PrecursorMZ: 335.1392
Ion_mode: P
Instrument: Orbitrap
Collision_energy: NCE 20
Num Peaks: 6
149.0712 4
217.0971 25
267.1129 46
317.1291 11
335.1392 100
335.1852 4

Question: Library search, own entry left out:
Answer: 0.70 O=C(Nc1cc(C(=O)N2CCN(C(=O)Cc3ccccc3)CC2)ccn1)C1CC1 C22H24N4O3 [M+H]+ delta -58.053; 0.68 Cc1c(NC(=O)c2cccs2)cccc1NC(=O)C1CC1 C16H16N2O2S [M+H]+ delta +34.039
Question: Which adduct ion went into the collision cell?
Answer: [M+H]+
Question: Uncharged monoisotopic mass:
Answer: 334.1317
Question: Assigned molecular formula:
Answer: C20H18N2O3
Question: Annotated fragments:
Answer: 317.1291 C20H17N2O2+, 267.1129 C16H15N2O2+, 217.0971 C12H13N2O2+, 149.0712 C8H9N2O+
Question: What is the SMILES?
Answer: C(=O)(Cc1ccccc1)Nc1cc(NC(=O)c2ccco2)ccc1C
